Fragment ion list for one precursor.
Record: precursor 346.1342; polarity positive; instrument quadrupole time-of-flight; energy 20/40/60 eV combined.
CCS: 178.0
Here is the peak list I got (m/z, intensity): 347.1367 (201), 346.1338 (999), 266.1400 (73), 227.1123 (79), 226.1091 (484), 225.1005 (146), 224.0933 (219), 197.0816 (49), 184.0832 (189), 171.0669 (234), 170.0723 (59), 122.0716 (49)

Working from [M+H]+: M = 346.1342 - 1.0073 = 345.1269 Da.
Elemental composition C16H19N5O2S (+2.8 ppm, RDBE 10), picked from 68 formulas within 10 ppm.
The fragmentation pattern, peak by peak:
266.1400 C15H16N5+, loss of CH4O2S
226.1091 C12H12N5+, loss of C4H8O2S
224.0933 C12H10N5+, loss of C4H10O2S
197.0816 C11H9N4+, loss of C5H11NO2S
171.0669 C9H7N4+, loss of C7H13NO2S
These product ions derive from CC(CS(C)(=O)=O)N(C)c1cc(-c2ccccc2)nc2ncnn12, molecular formula C16H19N5O2S.
